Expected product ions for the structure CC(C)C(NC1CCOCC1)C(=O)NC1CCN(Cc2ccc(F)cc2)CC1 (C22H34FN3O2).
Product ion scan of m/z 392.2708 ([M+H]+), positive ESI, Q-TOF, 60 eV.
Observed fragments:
109.045 = 100%
112.113 = 63%
156.139 = 18%
83.030 = 5%
84.082 = 5%
86.097 = 5%
72.082 = 5%
